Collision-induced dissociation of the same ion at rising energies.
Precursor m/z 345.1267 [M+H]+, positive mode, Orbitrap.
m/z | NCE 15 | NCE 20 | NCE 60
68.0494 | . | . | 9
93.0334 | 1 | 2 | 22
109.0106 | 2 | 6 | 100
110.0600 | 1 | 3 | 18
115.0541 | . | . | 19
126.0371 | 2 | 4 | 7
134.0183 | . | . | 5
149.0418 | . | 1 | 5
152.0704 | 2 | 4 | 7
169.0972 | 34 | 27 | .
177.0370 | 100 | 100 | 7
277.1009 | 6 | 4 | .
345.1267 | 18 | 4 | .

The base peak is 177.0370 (C10H9OS+) when the collision energy is low and 109.0106 (C6H5S+) when it is high.
Write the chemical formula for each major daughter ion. 177.0370 C10H9OS+, 169.0972 C8H13N2O2+, 110.0600 C6H8NO+, 109.0106 C6H5S+, 93.0334 C6H5O+
Formula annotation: C18H20N2O3S
Can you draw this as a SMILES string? Cc1noc(C)c1CCC(=O)NCC(c1ccsc1)c1ccco1
